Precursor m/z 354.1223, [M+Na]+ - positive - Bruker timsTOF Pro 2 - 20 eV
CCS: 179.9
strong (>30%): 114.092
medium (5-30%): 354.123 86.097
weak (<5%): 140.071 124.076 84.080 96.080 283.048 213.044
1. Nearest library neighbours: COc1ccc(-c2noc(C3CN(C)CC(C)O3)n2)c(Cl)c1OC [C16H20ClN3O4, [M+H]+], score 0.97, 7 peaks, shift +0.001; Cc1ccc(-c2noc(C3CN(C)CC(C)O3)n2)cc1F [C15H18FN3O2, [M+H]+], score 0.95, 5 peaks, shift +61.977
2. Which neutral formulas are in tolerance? C17H18FN3O3 (-0.4 ppm), C8H20F2N7O3P (-0.8 ppm), C12H18F5N3O2 (+3.5 ppm); 55 CHNOPSFCl formulas within 10 ppm
3. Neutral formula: C17H18FN3O3
4. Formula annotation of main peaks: 114.092 C6H12NO+, 86.097 C5H12N+
5. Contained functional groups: amide; lactam; benzene ring; aryl fluoride
6. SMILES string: c1ccc(-c2onc(NC(=O)CCN3CCCC3=O)c2C)c(F)c1
